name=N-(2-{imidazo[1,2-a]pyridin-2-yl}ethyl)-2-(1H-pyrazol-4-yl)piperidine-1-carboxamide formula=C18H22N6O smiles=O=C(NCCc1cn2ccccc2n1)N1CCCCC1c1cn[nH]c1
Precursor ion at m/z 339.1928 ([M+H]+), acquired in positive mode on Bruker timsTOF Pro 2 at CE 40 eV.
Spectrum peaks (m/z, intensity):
mz,intensity
188.0825,100
145.0765,30
132.0687,6
133.0759,4
81.0450,4
178.0978,4
162.1030,3
135.0919,3
152.1186,3
107.0610,2
CCS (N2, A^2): 181.2
